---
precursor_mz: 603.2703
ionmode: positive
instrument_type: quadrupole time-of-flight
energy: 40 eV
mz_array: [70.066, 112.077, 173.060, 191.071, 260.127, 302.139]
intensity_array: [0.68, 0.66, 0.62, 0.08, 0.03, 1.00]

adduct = [2M+H]+
formula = C17H19NO4
fragments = 302.139 C17H20NO4+; 112.077 C6H10NO+; 70.066 C4H8N+
diagnostic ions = 70.066 = pyrrolinium (proline/pyrrolidine immonium)
smiles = C1(OC(=O)c2cc3cc(C)c(C)cc3o2)CCN(C(C)=O)C1
